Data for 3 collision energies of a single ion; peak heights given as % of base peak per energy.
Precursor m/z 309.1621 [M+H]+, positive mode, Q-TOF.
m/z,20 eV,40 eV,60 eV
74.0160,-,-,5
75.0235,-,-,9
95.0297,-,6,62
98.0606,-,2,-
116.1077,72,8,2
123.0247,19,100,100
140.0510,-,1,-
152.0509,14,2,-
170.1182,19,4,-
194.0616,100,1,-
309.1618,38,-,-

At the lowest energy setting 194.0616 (C10H9FNO2+) is the base peak; at the highest, 123.0247 (C7H4FO+) is.
1. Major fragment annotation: 194.0616 C10H9FNO2+, 170.1182 C9H16NO2+, 152.0509 C8H7FNO+, 123.0247 C7H4FO+, 116.1077 C6H14NO+, 95.0297 C6H4F+
2. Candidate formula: C16H21FN2O3
3. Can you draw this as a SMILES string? CC1CCOCCN1C(=O)CCNC(=O)c1ccc(F)cc1
